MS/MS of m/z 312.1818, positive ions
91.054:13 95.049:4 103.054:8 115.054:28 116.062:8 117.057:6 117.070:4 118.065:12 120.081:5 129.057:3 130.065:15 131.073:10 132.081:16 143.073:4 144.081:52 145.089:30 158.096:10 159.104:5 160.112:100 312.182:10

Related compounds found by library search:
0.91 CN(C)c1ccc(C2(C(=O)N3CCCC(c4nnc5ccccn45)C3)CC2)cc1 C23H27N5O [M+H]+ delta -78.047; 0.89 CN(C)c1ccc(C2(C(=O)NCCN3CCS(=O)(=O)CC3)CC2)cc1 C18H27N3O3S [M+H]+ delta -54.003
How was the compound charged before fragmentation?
[M+H]+
Possible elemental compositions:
C17H21N5O (-0.3 ppm), C17H29NS2 (+1.2 ppm), C14H22FN5O2 (-4.0 ppm); 10 CHNOPSFCl formulas within 5 ppm
Predicted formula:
C17H21N5O
Give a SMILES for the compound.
CN(C)c1ccc(C2(C(=O)N3CC(n4cncn4)C3)CC2)cc1
MS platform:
Orbitrap ID-X, MSn scans merged into one pseudo-MS2
Which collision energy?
stepped or merged NCE 15/20/30/40/60
